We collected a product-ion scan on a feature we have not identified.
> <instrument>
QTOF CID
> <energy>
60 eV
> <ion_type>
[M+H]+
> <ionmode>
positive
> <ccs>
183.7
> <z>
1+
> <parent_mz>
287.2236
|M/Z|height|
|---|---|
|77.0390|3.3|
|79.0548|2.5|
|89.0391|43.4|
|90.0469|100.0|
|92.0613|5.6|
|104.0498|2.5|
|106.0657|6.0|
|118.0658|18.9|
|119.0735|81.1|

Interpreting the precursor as [M+H]+ gives M = 287.2236 - 1.0073, i.e. 286.2163 Da.
6 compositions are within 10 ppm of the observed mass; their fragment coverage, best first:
C17H26N4 +2.0 ppm, 98%
C14H27FN4O -2.0 ppm, 70%
C14H30N4S -9.8 ppm, 1%
C7H24F2N10 +3.4 ppm, 0%
C16H30O4 +6.7 ppm, 0%
C17H26N4 explains the most fragment signal, so it is taken as the formula (+2.0 ppm, 7 rings plus double bonds).
Fragment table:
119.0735 C8H9N+, loss of C9H18N3
118.0658 C8H8N+, loss of C9H19N3
106.0657 C7H8N+, loss of C10H19N3
90.0469 C7H6+, loss of C10H21N4
89.0391 C7H5+, loss of C10H22N4
Annotated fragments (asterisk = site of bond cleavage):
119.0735 *CNc1cccc(C*)c1
118.0658 *CNc1cccc(C*)c1
90.0469 *Cc1cccc(*)c1
89.0391 *Cc1cccc(*)c1
The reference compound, CCC(CC)(CC)CNc1cccc(Cn2cncn2)c1, has the formula C17H26N4.
